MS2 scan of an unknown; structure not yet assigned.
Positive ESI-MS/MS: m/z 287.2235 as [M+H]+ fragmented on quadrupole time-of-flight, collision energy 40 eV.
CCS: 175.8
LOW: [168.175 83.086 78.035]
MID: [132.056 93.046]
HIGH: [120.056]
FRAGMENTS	168.175 C11H22N+; 132.056 C7H6N3+; 120.056 C6H6N3+
FORMULA	C17H26N4
GROUPS	secondary amine, pyridine
SMILES	CC(C)(C)C1CCC(NCc2nnc3ccccn23)CC1
